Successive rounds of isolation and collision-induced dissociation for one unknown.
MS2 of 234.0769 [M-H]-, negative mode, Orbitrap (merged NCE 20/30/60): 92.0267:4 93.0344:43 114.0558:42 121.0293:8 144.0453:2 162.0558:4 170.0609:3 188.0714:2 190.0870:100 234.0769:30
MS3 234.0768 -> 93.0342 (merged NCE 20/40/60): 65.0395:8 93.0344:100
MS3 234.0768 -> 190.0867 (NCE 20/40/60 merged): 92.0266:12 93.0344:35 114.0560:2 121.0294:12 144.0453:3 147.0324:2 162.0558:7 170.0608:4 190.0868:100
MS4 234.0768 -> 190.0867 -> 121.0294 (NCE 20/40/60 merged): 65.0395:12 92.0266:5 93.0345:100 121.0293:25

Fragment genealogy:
C12H12NO4- -(C6H7NO3)-> C6H5O-
C12H12NO4- -(CO2)-> C11H12NO2- -(C4H7N)-> C7H5O2-
Formula: C12H13NO4
Smiles: O=C(O)C1CCCN1C(=O)c1ccccc1O
